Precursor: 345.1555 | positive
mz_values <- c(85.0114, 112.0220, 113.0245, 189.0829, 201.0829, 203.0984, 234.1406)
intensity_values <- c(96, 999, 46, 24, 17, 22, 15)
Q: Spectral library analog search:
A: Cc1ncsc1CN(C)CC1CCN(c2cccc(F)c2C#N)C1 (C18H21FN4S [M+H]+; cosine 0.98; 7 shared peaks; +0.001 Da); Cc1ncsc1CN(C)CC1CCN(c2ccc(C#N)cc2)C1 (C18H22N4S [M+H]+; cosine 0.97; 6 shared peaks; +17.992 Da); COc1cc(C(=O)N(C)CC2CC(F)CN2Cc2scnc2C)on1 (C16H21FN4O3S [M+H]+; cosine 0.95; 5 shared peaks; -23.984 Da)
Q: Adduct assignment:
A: [M+H]+
Q: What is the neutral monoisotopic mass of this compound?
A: 344.1471
Q: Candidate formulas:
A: C17H20N4O4 (-0.7 ppm), C18H21FN4S (+3.3 ppm), C11H25ClN4O6 (+5.7 ppm), C20H22ClFN2 (+7.8 ppm), C12H26FN2O6P (-8.8 ppm); 61 CHNOPSFCl formulas within 10 ppm
Q: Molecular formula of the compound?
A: C18H21FN4S
Q: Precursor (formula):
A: C18H22FN4S+
Q: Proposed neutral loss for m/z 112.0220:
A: C13H16FN3
Q: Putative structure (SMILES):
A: Cc1ncsc1CN(C)CC1CCN(c2ccc(F)cc2C#N)C1
Q: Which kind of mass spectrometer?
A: Bruker timsTOF Pro 2
Q: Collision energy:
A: 40 eV
Q: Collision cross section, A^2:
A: 176.2
